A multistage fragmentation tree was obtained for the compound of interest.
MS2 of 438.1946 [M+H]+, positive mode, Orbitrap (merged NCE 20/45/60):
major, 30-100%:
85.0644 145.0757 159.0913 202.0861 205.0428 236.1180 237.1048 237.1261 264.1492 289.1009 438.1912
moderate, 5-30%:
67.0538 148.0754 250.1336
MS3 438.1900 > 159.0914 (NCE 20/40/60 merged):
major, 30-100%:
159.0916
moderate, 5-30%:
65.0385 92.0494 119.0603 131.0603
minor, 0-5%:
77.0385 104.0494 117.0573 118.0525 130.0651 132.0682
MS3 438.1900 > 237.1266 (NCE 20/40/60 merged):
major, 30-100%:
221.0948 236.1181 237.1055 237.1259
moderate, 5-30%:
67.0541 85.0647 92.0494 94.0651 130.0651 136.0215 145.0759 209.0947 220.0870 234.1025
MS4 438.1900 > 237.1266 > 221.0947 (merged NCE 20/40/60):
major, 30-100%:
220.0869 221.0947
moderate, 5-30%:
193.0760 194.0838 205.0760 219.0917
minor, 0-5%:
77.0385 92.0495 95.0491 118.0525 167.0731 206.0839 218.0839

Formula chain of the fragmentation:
C23H28N5O2S+ -(C13H17N3O2S)-> C10H11N2+
Q: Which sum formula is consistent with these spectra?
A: C23H27N5O2S
Q: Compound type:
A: Benzene and substituted derivatives / Sulfanilides
Q: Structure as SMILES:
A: CCCn1c(CCc2cccc(NS(=O)(=O)c3cnn(CC)c3)c2)nc2ccccc21
Q: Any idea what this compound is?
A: 1-ETHYL-N-{3-[2-(1-PROPYL-1H-1,3-BENZODIAZOL-2-YL)ETHYL]PHENYL}-1H-PYRAZOLE-4-SULFONAMIDE
